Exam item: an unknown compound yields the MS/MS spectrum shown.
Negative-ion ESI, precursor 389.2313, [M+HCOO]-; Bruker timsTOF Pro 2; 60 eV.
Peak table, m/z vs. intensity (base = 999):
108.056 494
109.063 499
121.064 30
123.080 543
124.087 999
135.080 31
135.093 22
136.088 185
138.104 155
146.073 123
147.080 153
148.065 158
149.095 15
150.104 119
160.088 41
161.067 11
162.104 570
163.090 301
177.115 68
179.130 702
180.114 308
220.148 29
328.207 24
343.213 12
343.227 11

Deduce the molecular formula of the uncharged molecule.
C18H28N6O
Give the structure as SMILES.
Cc1nn(C)c(C)c1CCC(=O)NC1CCc2nnc(C(C)C)n2C1
